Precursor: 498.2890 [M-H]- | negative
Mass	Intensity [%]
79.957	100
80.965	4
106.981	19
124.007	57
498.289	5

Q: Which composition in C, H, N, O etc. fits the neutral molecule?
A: C26H45NO6S
Q: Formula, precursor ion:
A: C26H44NO6S-
Q: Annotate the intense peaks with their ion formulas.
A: 124.007 C2H6NO3S-, 106.981 C2H3O3S-, 80.965 HO3S-, 79.957 O3S-
Q: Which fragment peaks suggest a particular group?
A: 124.007 = taurine; 79.957 = SO3 radical anion
Q: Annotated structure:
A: CC(CCC(=O)NCCS(=O)(=O)O)C1CCC2C3C(O)CC4CC(O)CCC4(C)C3CCC12C
Q: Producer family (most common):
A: Hominidae
Q: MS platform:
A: Orbitrap ID-X, MSn scans merged into one pseudo-MS2
Q: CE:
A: stepped or merged NCE 20/40/60/75
